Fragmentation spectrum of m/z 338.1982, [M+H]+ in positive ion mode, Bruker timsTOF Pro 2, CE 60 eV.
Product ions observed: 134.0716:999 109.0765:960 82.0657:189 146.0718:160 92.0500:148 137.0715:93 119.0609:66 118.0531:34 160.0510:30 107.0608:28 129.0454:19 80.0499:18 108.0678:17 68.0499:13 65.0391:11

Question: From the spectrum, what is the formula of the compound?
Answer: C19H23N5O
Question: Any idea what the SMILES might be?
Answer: Cc1cc(C)n(CC(=O)Nc2nc3ccccc3n2C2CCCC2)n1
